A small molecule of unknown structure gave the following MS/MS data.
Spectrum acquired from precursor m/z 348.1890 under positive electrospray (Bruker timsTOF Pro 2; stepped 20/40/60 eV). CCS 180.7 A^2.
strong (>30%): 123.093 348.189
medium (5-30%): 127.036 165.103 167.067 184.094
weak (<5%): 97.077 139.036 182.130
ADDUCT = [M+H]+
FORMULA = C19H23F2N3O
GROUPS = amide, benzene ring, pyrazole, aryl fluoride
SMILES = Cc1n[nH]c(C)c1C(C)CC(=O)NCC1(c2c(F)cccc2F)CC1
